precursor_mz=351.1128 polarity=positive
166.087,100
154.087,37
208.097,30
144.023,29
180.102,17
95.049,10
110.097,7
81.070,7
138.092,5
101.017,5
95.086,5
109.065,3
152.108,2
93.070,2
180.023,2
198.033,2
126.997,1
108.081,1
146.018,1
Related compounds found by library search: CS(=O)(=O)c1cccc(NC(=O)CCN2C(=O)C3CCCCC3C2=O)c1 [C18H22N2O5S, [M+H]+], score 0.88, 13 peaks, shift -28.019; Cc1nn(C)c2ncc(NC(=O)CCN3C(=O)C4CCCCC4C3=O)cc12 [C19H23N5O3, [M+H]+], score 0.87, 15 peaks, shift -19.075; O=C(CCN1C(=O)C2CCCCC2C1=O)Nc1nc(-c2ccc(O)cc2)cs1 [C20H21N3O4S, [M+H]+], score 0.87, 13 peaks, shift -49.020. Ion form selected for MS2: [M+H]+. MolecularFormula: C15H18N4O4S. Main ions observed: 208.097 C11H14NO3+; 180.102 C10H14NO2+; 166.087 C9H12NO2+; 154.087 C8H12NO2+; 144.023 C4H6N3OS+; 110.097 C7H12N+; 95.049 C6H7O+; 81.070 C6H9+. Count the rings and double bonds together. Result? 9. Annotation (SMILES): NC(=O)c1cnc(NC(=O)CCN2C(=O)C3CCCCC3C2=O)s1. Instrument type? Bruker timsTOF Pro 2. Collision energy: 40 eV. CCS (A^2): 183.0.
